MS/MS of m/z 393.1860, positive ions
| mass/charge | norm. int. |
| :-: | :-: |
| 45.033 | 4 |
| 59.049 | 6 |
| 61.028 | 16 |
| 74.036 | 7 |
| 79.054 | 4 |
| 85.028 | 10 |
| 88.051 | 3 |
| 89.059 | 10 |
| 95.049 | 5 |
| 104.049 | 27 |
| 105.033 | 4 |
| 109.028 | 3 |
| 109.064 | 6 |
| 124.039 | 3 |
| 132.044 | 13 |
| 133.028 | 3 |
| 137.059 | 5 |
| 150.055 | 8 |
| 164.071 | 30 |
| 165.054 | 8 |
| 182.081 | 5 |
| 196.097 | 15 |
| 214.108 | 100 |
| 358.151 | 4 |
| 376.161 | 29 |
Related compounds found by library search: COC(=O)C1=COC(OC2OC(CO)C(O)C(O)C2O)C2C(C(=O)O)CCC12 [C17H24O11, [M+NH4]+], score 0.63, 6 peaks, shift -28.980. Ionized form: [M+NH4]+. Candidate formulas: C16H24F2N3O3P (-0.4 ppm), C11H30N5O3PS2 (-1.6 ppm), C16H25NO9 (-2.0 ppm); 39 CHNOPSFCl formulas within 5 ppm. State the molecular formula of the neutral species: C16H25NO9. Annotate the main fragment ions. 376.161 C16H26NO9+; 214.108 C10H16NO4+; 164.071 C9H10NO2+; 104.049 C7H6N+; 61.028 C2H5O2+. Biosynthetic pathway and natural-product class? Amino acids and Peptides / Amino acid glycosides. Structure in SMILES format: COC1CC(OC2OC(CO)C(O)C(O)C2O)C(=CC#N)C(O)C1OC. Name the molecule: Simmondsin. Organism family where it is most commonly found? Simmondsiaceae. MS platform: Orbitrap ID-X. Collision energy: NCE 15/20/60 merged.
